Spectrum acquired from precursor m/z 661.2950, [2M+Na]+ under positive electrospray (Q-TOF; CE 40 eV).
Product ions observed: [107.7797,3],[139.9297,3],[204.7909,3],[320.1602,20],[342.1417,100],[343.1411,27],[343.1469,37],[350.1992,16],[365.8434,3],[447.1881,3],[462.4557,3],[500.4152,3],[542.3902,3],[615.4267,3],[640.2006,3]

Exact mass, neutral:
319.1532
Write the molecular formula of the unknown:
C16H21N3O4
Top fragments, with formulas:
342.1417 C16H21N3NaO4+
